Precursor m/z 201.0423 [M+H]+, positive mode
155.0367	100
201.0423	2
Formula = C8H9ClN2O2
Smiles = c1cc(Cl)cnc1N(C)CC(=O)O
Instrument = Orbitrap ID-X
Collision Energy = 30% (normalized)
